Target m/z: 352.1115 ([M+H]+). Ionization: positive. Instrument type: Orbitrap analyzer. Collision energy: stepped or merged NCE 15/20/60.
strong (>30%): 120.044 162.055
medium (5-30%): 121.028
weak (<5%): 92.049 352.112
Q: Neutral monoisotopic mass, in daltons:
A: 351.1041
Q: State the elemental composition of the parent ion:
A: C19H18N3O2S+
Q: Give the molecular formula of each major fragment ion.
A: 162.055 C9H8NO2+, 120.044 C7H6NO+, 92.049 C6H6N+
Q: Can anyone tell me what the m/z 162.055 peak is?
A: C9H8NO2+
Q: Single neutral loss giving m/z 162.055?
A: C10H10N2S
Q: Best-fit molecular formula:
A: C19H17N3O2S
Q: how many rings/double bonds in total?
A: 13
Q: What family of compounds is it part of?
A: Benzenoids > Benzene and substituted derivatives > Anilides
Q: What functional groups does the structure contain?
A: amide, aniline nitrogen, benzene ring, thiophene
Q: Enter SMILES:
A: CC(=O)Nc1ccc(C(=O)Nc2cc(-c3cccs3)ccc2N)cc1
